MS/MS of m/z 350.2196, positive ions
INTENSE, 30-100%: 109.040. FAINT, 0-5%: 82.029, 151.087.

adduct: [M+H]+
candidate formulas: C16H32ClN3O3 (-2.6 ppm), C17H27N5O3 (+2.7 ppm), C15H29F2N5S (+3.3 ppm), C22H27N3O (-8.8 ppm), C14H29ClFN7 (-9.7 ppm); 19 CHNOPSFCl formulas within 10 ppm
formula: C17H27N5O3
fragments: 109.040 C5H5N2O+
smiles: COCCN1C(=O)NC2CN(C(=O)c3cnn(C(C)C)c3C)CCC21
instrument: Bruker timsTOF Pro 2
collision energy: 60 eV
ccs: 179.0
